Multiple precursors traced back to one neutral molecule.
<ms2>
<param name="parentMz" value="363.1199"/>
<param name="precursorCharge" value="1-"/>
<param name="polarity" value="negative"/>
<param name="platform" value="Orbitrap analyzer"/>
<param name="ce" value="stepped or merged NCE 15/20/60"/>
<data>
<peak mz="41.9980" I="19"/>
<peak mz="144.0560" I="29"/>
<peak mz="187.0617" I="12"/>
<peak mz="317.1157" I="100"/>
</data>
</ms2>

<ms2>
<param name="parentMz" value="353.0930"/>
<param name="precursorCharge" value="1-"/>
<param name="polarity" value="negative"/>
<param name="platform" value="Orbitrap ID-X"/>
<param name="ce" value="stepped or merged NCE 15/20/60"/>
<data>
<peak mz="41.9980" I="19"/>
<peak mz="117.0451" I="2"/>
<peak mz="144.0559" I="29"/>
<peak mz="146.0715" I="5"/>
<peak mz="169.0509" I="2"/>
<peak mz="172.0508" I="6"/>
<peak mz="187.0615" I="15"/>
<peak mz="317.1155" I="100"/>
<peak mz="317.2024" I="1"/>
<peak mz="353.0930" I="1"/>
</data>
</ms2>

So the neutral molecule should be 318.1217 from 363.1199 as [M+HCOO]-; 318.1236 from 353.0930 as [M+Cl]-.
{"formula": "C17H14N6O", "fragments": "from the [M+HCOO]- precursor, 317.1157 C17H13N6O-; 187.0617 C9H7N4O-; 144.0560 C8H6N3-; 41.9980 CNO-", "smiles": "O=C(NCc1nc2ccccc2[nH]1)c1cc(-c2ccncc2)n[nH]1"}
